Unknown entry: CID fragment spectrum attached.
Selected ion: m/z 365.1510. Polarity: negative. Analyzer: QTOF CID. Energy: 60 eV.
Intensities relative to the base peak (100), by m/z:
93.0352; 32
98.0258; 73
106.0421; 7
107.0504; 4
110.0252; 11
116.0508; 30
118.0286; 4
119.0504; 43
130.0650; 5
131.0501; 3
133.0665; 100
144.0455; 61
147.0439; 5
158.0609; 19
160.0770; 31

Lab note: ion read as [M-H]-, so M = 365.1510 + 1.0073 = 366.1583 Da.
10 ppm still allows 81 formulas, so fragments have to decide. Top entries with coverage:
C21H22N2O4 +0.9 ppm, 100%
C14H22N8O2S -1.0 ppm, 100%
C18H23FN2O5 -2.2 ppm, 100%
C16H23ClN6O2 +3.2 ppm, 100%
C15H23N6O3P +3.7 ppm, 100%
Parsimony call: C21H22N2O4 (+0.9 ppm, RDBE 12) beats C14H22N8O2S, which covers the fragments equally but needs more heteroatom kinds.
Peak-by-peak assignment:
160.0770 C10H10NO-, loss of C11H11NO3
158.0609 C10H8NO-, loss of C11H13NO3
144.0455 C9H6NO-, loss of C12H15NO3
133.0665 C9H9O-, loss of C12H12N2O3
119.0504 C8H7O-, loss of C13H14N2O3
116.0508 C8H6N-, loss of C13H15NO4
110.0252 C5H4NO2-, loss of C16H17NO2
98.0258 C4H4NO2-, loss of C17H17NO2
93.0352 C6H5O-, loss of C15H16N2O3
Annotated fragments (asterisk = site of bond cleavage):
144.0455 *NC(=O)CCc1ccccc1*
133.0665 *C(=O)CCc1ccccc1*
119.0504 *CCc1ccccc1O
116.0508 *c1c[nH]c2ccccc12
In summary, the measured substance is COC(=O)C(Cc1c[nH]c2ccccc12)NC(=O)CCc1ccccc1O, of composition C21H22N2O4.
